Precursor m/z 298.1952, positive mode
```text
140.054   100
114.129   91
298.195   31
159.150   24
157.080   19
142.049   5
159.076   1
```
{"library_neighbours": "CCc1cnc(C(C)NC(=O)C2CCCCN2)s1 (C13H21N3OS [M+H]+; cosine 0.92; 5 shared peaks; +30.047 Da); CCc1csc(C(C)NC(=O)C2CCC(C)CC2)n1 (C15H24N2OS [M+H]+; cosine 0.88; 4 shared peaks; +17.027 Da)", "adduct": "[M+H]+", "candidate_formulas": "C15H27N3OS (+1.5 ppm), C12H28FN3O2S (-2.4 ppm), C14H29ClFNO2 (+2.8 ppm), C17H25F2NO (-8.4 ppm); 13 CHNOPSFCl formulas within 10 ppm", "formula": "C15H27N3OS", "rdbe": "4", "smiles": "C(C)(C)(C)CC(NC)C(=O)NC(C)(C)c1ncc(C)s1", "instrument": "Bruker timsTOF Pro 2", "collision_energy": "20 eV", "ccs": "175.7"}
